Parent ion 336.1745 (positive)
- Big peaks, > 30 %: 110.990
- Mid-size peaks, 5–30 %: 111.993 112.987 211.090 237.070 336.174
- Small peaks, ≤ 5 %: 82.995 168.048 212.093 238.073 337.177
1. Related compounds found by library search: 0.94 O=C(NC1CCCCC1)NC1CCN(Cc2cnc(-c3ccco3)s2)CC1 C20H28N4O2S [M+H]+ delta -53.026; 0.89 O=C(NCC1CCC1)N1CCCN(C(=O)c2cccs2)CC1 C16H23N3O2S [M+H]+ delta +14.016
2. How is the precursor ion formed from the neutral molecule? [M+H]+
3. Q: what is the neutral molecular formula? C17H25N3O2S
4. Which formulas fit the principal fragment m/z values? 237.070 C11H13N2O2S+; 211.090 C10H15N2OS+; 110.990 C5H3OS+
5. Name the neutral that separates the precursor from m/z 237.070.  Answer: C6H13N
6. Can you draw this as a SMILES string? CCCC1CC1NC(=O)N1CCCN(C(=O)c2cccs2)CC1
7. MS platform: Bruker timsTOF Pro 2
8. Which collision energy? stepped 20/40/60 eV
9. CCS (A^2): 177.6
